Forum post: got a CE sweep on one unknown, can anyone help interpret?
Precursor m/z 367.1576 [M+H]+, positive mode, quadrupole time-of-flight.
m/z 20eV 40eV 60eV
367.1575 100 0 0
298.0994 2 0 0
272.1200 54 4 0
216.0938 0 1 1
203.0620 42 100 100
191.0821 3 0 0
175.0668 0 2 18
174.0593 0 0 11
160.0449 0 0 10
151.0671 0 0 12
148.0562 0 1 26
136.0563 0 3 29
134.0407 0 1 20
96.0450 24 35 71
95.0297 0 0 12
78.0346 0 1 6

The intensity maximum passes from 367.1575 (C20H20FN4O2+) at low energy to 203.0620 (C11H8FN2O+) at high energy.
Assigned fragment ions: 272.1200 C15H15FN3O+, 203.0620 C11H8FN2O+, 175.0668 C10H8FN2+, 174.0593 C10H7FN2+, 160.0449 C9H5FN2+, 96.0450 C5H6NO+, 95.0297 C6H4F+
Top-ranked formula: C20H19FN4O2
Which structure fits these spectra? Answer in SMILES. Cc1c(C(=O)N2CCC(Oc3cccnc3)C2)cnn1-c1ccc(F)cc1
